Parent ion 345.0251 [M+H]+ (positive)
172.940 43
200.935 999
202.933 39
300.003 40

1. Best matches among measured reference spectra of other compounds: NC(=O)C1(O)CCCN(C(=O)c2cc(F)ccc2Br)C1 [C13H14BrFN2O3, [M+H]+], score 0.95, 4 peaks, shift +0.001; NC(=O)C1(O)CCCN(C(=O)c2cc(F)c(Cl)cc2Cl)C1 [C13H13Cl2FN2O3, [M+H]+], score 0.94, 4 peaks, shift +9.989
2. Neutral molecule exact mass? 344.0172
3. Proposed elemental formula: C13H14BrFN2O3
4. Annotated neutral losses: CH3NO (formamide (or NH3 + CO)) to 300.003
5. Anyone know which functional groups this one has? amide, alcohol, benzene ring, piperidine, aryl fluoride, aryl bromide
6. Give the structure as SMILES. NC(=O)C1(O)CCCN(C(=O)c2ccc(Br)cc2F)C1
7. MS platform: Bruker timsTOF Pro 2
8. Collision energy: 40 eV
9. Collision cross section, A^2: 165.4
